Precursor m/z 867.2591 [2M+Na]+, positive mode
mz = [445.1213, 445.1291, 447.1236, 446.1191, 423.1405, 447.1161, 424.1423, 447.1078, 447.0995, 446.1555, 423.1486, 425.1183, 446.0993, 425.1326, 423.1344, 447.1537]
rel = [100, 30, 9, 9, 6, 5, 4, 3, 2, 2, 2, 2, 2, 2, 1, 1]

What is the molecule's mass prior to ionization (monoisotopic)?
422.1334
Elemental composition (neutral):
C20H26N2O4S2
Instrument:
Bruker timsTOF Pro 2
Which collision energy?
40 eV
Collision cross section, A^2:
285.1
